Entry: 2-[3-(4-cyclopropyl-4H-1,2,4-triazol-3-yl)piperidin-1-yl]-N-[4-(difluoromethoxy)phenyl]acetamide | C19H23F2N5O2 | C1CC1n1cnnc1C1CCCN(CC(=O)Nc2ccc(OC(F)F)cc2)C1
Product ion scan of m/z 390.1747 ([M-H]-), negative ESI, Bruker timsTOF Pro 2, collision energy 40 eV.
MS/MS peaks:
MZ 390.175, int 0.183, ann C19H22F2N5O2-; MZ 350.143, int 0.115, ann C16H18F2N5O2-; MZ 241.081, int 0.031, ann C11H11F2N2O2-; MZ 227.064, int 0.130, ann C10H9F2N2O2-; MZ 215.064, int 1.000, ann C9H9F2N2O2-; MZ 195.057, int 0.036, ann C9H8FN2O2-; MZ 163.099, int 0.122, ann C8H11N4-; MZ 158.042, int 0.381, ann C7H6F2NO-; MZ 138.036, int 0.161, ann C7H5FNO-; MZ 134.025, int 0.085, ann C7H4NO2-; MZ 122.072, int 0.188, ann C6H8N3-; MZ 118.030, int 0.023, ann C7H4NO-; MZ 107.037, int 0.055; MZ 81.046, int 0.023, ann C4H5N2-
